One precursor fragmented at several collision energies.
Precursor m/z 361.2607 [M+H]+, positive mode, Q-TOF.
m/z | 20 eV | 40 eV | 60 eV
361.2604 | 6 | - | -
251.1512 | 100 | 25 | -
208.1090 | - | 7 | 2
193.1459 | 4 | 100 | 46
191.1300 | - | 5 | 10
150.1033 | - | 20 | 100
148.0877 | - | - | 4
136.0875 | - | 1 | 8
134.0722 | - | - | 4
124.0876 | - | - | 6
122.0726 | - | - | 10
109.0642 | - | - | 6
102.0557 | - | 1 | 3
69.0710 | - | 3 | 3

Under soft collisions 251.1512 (C12H19N4O2+) leads; under hard collisions 150.1033 (C8H12N3+) leads.
- Assign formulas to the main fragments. 251.1512 C12H19N4O2+; 193.1459 C10H17N4+; 150.1033 C8H12N3+
- Which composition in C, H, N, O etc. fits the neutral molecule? C20H32N4O2
- Proposed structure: CCC1CCCCC1OCC(=O)N1CCN(c2cc(C3CC3)n[nH]2)CC1
